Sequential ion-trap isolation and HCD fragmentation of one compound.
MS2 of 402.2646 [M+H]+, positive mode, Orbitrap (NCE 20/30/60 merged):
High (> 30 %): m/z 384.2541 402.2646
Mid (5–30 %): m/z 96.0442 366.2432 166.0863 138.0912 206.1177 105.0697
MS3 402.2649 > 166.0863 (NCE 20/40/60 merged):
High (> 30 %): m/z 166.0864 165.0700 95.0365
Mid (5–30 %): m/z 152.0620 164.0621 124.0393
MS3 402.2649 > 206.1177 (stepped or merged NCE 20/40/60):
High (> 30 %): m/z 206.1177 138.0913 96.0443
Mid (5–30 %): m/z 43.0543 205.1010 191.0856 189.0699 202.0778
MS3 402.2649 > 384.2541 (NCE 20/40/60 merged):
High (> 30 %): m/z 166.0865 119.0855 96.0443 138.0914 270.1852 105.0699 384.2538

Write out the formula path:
C24H36NO4+ -(C12H20O2)-> C12H16NO2+
C24H36NO4+ -(H2O)-> C24H34NO3+
Molecular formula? C24H35NO4
Name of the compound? Aspochalasin D
In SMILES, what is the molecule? CC1=CC2C=C(C)C(C)C3C(CC(C)C)NC(=O)C23C(=O)C=CC(O)C(O)CC1
Which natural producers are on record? Aspergillus microcysticus, Aspergillus flavipes and 1 more
